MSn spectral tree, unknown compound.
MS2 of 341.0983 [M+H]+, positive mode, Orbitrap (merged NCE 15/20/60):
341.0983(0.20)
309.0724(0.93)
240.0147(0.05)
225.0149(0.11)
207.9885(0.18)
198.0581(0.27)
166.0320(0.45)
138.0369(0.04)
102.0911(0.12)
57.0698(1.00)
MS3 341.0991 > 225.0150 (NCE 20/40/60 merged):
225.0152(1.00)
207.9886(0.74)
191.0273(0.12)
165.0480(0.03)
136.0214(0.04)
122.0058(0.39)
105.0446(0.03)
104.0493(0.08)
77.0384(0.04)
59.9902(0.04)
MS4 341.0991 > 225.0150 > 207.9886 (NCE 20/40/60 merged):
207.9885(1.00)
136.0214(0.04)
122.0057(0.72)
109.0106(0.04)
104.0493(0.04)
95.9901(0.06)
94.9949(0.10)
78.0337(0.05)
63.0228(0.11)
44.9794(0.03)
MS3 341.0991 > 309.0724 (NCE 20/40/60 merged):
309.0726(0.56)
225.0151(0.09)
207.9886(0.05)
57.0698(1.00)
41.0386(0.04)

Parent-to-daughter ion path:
C15H21N2O3S2+ -(C6H12O2)-> C9H9N2OS2+ -(H3N)-> C9H6NOS2+
C15H21N2O3S2+ -(CH4O)-> C14H17N2O2S2+
{"formula": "C15H20N2O3S2", "smiles": "O(C)C(=O)c1c(NC(=S)NC(=O)C(C)(C)C)sc2c1CCC2", "name": "methyl 2-{[(2,2-dimethylpropanoyl)carbamothioyl]amino}-5,6-dihydro-4H-cyclopenta[b]thiophene-3-carboxylate"}
